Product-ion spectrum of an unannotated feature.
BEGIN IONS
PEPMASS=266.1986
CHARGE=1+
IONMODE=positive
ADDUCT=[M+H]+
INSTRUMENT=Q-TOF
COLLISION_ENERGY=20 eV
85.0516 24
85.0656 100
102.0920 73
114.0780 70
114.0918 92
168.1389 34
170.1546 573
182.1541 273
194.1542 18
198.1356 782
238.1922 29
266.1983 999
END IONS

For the [M+H]+ case the neutral comes to 266.1986 - 1.0073 = 265.1913 Da.
A 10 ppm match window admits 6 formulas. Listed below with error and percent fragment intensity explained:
C10H24FN5O2 -0.3 ppm, 43%
C11H28N3O2P -2.2 ppm, 85%
C13H23N5O +4.0 ppm, 100%
C10H27N5OS -8.7 ppm, 41%
C12H27NO5 +9.1 ppm, 4%
The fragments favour C13H23N5O (+4.0 ppm; RDBE 5).
Peak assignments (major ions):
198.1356 C8H16N5O+, loss of C5H8
182.1541 C11H20NO+, loss of C2H4N4
170.1546 C10H20NO+, loss of C3H4N4
114.0918 C6H12NO+, loss of C7H12N4
85.0656 C5H9O+, loss of C8H15N5
Record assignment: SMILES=Cn1nnc(CN(CC2CCCO2)C2CCCC2)n1; formula=C13H23N5O
